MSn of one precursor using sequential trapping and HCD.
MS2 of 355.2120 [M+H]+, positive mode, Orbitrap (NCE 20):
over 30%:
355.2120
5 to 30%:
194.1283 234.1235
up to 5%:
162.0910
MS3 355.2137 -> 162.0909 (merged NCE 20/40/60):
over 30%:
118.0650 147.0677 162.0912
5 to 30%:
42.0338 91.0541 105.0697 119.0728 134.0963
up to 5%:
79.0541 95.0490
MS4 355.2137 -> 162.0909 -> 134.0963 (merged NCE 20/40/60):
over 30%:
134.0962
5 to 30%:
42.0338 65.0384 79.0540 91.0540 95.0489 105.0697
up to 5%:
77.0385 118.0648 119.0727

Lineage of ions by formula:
C20H27N4O2+ -(C10H15N3O)-> C10H12NO+ -(CO)-> C9H12N+
Formula: C20H26N4O2. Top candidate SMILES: Cc1cccc(N(C)C(=O)Cn2c(N3CCCCC3)nc(C)cc2=O)c1. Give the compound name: N-METHYL-2-[4-METHYL-6-OXO-2-(PIPERIDIN-1-YL)-1,6-DIHYDROPYRIMIDIN-1-YL]-N-(3-METHYLPHENYL)ACETAMIDE.
